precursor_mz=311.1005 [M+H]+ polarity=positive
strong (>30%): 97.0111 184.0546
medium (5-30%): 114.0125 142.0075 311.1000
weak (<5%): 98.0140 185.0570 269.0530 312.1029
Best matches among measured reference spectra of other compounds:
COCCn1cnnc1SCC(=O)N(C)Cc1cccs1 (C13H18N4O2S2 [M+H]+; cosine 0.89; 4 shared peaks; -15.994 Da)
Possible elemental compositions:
C13H18N4OS2 (+3.3 ppm), C10H14ClF3N6 (+3.8 ppm), C14H19N2O2PS (+8.8 ppm); 59 CHNOPSFCl formulas within 10 ppm
Which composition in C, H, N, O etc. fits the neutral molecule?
C13H18N4OS2
Peak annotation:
184.0546 C7H10N3OS+, 142.0075 C4H4N3OS+, 97.0111 C5H5S+
Output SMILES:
CC(C)n1cnnc1SCC(=O)N(C)Cc1cccs1
Instrument:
Bruker timsTOF Pro 2
Collision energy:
20/40/60 eV combined
CCS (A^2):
170.3
